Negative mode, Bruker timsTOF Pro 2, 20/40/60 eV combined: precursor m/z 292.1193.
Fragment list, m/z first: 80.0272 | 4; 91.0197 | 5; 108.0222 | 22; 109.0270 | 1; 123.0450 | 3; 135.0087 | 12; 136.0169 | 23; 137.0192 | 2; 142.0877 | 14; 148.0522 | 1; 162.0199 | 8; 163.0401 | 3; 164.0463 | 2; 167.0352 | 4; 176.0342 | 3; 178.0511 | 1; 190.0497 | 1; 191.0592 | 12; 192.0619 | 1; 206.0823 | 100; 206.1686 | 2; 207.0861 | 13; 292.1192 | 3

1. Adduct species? [M-H]-
2. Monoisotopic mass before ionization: 293.1263
3. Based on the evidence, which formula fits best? C15H19NO5
4. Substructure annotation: carboxylic acid; amide; phenol; methoxy; benzene ring
5. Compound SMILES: COc1ccc(C(=O)N(CC(C)C(=O)O)C2CC2)c(O)c1
6. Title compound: 3-[N-cyclopropyl-1-(2-hydroxy-4-methoxyphenyl)formamido]-2-methylpropanoic acid
